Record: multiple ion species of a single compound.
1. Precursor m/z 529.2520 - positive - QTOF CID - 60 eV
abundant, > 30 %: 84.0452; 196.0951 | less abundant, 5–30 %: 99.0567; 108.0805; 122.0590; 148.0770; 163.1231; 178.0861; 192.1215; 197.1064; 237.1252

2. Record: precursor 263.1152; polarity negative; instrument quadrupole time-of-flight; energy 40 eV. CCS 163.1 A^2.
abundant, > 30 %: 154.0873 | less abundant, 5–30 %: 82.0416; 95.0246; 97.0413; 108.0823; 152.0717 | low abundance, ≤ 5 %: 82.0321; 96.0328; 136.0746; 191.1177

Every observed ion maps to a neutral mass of 264.1224 from 529.2520 as [2M+H]+, 264.1225 from 263.1152 as [M-H]-.
{"formula": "C12H16N4O3", "fragments": "from the [M-H]- precursor, 154.0873 C8H12NO2-; 152.0717 C8H10NO2-; 108.0823 C7H10N-; 95.0246 C4H3N2O-; 82.0416 C3H4N3-", "smiles": "Cn1cc(C(=O)N2CCC3(C(=O)O)CCCC23)nn1"}
